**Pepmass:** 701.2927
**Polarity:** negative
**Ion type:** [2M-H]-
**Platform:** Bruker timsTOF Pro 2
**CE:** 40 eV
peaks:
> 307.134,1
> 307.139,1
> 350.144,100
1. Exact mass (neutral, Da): 351.1507
2. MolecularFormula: C16H19F2N5O2
3. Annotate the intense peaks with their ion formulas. 350.144 C16H18F2N5O2-
